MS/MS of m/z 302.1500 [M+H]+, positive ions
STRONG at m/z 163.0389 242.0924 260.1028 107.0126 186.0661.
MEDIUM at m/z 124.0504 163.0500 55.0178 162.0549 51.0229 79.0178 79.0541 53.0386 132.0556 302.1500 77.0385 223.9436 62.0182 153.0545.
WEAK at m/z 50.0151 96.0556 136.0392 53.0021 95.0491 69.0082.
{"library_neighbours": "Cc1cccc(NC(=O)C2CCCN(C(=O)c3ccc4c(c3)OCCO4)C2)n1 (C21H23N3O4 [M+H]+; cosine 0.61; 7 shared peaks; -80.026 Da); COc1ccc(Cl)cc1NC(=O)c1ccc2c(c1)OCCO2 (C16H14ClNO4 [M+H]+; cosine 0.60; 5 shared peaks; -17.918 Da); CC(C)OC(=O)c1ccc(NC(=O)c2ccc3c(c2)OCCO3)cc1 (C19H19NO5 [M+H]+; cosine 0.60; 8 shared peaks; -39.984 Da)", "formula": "C16H19N3O3", "precursor_ion": "C16H20N3O3+", "fragments": "260.1028 C13H14N3O3+; 242.0924 C13H12N3O2+; 186.0661 C10H8N3O+; 163.0389 C9H7O3+; 162.0549 C9H8NO2+; 124.0504 C5H6N3O+; 107.0126 C6H3O2+; 79.0178 C5H3O+", "smiles": "c1cc2c(cc1C(=O)Nc1cc(C)nn1C(C)C)OCCO2", "instrument": "Orbitrap ID-X, MSn scans merged into one pseudo-MS2", "collision_energy": "merged NCE 20/30/40/60"}
